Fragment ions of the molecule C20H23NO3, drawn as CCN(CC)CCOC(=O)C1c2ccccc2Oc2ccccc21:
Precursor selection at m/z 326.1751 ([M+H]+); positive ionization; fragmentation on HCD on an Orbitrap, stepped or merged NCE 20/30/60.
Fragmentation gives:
44.049 6
72.080 9
100.112 38
105.069 6
133.064 16
181.065 100
253.086 2
326.175 66
